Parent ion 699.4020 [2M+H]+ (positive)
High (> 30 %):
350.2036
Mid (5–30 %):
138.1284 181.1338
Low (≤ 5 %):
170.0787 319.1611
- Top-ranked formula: C19H25F2N3O
- Annotation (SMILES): CN1C2CCCC1CC(NC(=O)NC1CC1c1cccc(F)c1F)C2
- MS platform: Bruker timsTOF Pro 2
- Energy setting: 60 eV
- CCS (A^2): 267.9
